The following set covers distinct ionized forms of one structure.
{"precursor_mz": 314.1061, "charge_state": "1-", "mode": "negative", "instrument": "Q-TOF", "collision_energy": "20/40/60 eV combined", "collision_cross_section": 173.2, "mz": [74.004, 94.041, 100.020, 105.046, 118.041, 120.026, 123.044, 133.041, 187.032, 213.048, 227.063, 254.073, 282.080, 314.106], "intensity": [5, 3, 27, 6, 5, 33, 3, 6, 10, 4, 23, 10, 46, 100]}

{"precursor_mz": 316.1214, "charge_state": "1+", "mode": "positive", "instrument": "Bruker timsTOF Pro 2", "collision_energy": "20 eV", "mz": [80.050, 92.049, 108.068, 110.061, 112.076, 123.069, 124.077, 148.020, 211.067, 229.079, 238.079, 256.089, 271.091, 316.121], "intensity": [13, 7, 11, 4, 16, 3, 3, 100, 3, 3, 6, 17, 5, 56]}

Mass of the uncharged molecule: 315.1134 from 314.1061 as [M-H]-; 315.1141 from 316.1214 as [M+H]+.
- Elemental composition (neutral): C15H14FN5O2
- What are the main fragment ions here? from the [M+H]+ precursor, 229.079 C13H10FN2O+; 148.020 C8H3FNO+; 112.076 C6H10NO+; 80.050 C5H6N+
- Putative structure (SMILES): COC1CN(C(=O)c2ccc(F)c(C#N)c2)CC1c1c[nH]nn1
